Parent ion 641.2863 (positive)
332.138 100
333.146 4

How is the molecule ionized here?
[2M+Na]+
Q: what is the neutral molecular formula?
C18H19N3O2
Which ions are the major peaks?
332.138 C18H19N3NaO2+
Instrument:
Bruker timsTOF Pro 2
CE:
20 eV
Collision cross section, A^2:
249.5
